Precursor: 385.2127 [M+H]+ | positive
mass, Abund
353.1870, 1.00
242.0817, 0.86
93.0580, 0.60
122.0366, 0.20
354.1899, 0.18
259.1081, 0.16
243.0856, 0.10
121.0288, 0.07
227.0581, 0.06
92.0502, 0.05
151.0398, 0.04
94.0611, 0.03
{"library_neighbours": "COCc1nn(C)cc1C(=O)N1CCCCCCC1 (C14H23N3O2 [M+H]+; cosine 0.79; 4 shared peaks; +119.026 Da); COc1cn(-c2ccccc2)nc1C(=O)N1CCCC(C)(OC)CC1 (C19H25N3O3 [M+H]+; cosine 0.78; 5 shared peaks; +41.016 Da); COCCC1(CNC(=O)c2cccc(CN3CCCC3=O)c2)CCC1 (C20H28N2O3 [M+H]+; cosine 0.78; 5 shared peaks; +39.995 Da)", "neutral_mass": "384.2049", "candidate_formulas": "C22H28N2O4 (+1.3 ppm), C14H32N4O6S (+3.0 ppm), C23H29FN2S (+4.9 ppm); 66 CHNOPSFCl formulas within 10 ppm", "formula": "C22H28N2O4", "precursor_ion": "C22H29N2O4+", "fragments": "353.1870 C21H25N2O3+; 259.1081 C14H15N2O3+; 242.0817 C14H12NO3+; 122.0366 C7H6O2+; 93.0580 C6H7N+", "neutral_losses": "CH4O (methanol) to 353.1870", "groups": "amide, methoxy, benzene ring, pyridine", "smiles": "COc1ccc(C(=O)NCC2(OC)CCCCC2)cc1OCc1ccncc1", "instrument": "Bruker timsTOF Pro 2", "collision_energy": "20/40/60 eV combined", "ccs": "188.4"}
